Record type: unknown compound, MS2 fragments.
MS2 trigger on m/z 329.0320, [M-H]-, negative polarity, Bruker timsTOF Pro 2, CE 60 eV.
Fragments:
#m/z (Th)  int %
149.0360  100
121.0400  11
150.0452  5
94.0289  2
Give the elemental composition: C14H10ClF3N2O2. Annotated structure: Cc1cc(NC(=O)c2cc(Cl)cc(C(F)(F)F)c2)c[nH]c1=O.
